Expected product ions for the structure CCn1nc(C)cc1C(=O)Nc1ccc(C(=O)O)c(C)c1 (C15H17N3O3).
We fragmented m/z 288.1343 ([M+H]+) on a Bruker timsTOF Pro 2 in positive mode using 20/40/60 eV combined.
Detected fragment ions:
77.039 : 4; 83.060 : 4; 106.065 : 5; 109.040 : 100;
111.092 : 6; 134.060 : 27; 242.093 : 7; 288.135 : 73
CCS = 176.1
